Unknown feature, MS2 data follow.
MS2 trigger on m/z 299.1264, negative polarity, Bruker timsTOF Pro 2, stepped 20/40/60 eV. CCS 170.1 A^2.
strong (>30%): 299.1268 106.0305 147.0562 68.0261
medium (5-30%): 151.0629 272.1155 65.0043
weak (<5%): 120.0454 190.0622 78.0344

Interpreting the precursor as [M-H]- gives M = 299.1264 + 1.0073, i.e. 300.1337 Da.
My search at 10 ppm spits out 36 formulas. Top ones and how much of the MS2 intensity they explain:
C14H16N6O2 +0.7 ppm, 100%
C9H17ClN10 +3.5 ppm, 100%
C13H20N2O6 +5.1 ppm, 100%
Both C14H16N6O2 and C9H17ClN10 account for the product ions equally. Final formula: C14H16N6O2 (+0.7 ppm, RDBE 10).
Reading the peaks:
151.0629 C6H7N4O-, loss of C8H8N2O
147.0562 C8H7N2O-, loss of C6H8N4O
68.0261 C2H2N3-, loss of C12H13N3O2
65.0043 C4HO-, loss of C10H14N6O
Fragment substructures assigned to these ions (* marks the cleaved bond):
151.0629 *C(=O)NCCCn1cncn1
147.0562 *c1cc(C)nc2onc(C)c12
68.0261 *n1cncn1
What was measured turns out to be Cc1cc(C(=O)NCCCn2cncn2)c2c(C)noc2n1, i.e. C14H16N6O2.
